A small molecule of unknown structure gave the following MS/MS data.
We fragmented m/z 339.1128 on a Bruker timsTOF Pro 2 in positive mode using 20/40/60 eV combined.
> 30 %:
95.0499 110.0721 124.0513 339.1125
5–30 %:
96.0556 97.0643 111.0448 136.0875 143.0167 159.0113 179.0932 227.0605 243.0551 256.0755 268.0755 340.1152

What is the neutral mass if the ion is [M+H]+? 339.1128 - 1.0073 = 338.1055 Da.
83 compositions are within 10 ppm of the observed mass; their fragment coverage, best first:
C13H16FN6O2P -0.3 ppm, 98%
C12H12F2N8O2 +1.2 ppm, 98%
C14H18N4O4S +1.9 ppm, 98%
C12H20F2N4OS2 +2.6 ppm, 98%
Candidates C14H18N4O4S and C12H12F2N8O2 explain the spectrum equally; C14H18N4O4S is correct (+1.9 ppm, RDBE 8).
How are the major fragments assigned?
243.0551 C8H11N4O3S+, loss of C6H8O
179.0932 C8H11N4O+, loss of C6H8O3S
159.0113 C6H7O3S+, loss of C8H12N4O
143.0167 C6H7O2S+, loss of C8H12N4O2
124.0513 C5H6N3O+, loss of C9H13NO3S
110.0721 C5H8N3+, loss of C9H11NO4S
95.0499 C6H7O+, loss of C8H12N4O3S
Likely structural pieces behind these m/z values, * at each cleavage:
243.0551 *S(=O)(=O)NC1CCN(c2ccn(C)n2)C1=O
179.0932 *NC1CCN(c2ccn(C)n2)C1=O
159.0113 *S(=O)(=O)c1cc(C)oc1C
124.0513 *C(=O)N(*)c1ccn(C)n1
Pretty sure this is Cc1cc(S(=O)(=O)NC2CCN(c3ccn(C)n3)C2=O)c(C)o1 - formula checks out as C14H18N4O4S.
